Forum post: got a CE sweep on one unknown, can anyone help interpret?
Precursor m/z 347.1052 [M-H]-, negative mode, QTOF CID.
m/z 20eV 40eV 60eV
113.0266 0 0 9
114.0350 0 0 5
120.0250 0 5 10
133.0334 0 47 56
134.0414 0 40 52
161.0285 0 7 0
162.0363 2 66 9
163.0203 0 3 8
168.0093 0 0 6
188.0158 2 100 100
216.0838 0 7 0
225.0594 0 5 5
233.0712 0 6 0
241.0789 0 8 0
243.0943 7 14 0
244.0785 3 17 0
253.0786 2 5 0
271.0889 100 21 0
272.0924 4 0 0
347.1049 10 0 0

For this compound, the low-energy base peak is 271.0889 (C15H12FN2O2-) and the high-energy base peak is 188.0158 (C10H3FNO2-).
Q: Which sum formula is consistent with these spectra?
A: C17H17FN2O5
Q: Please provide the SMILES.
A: COCC1(C(=O)O)CCCN1C(=O)c1ncoc1-c1ccc(F)cc1
